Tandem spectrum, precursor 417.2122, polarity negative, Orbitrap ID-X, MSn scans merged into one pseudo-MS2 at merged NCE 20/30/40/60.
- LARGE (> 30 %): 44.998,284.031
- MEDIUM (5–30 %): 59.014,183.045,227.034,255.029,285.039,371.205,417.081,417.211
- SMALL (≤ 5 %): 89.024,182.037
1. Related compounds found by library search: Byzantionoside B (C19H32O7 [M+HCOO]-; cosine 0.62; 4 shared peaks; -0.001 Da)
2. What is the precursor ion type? [M+HCOO]-
3. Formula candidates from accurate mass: C13H25FN10O2 (-1.6 ppm), C19H32O7 (-2.2 ppm), C14H34FN4O2PS (+4.3 ppm), C23H32O2S (+4.6 ppm); 27 CHNOPSFCl formulas within 5 ppm
4. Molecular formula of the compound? C19H32O7
5. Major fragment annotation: 371.205 C19H31O7-, 59.014 C2H3O2-, 44.998 CHO2-
6. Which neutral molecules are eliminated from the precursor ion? CH2O2 (formic acid from the adduct) to 371.205
7. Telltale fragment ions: 59.014 = acetate or sugar cross-ring ion
8. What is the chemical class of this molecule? Fatty Acyls / Fatty acyl glycosides
9. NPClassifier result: Terpenoids / Apocarotenoids
10. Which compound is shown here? Megastigm-5-en-4-one 9-glucoside
11. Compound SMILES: CC1=C(CCC(C)OC2OC(CO)C(O)C(O)C2O)C(C)(C)CCC1=O
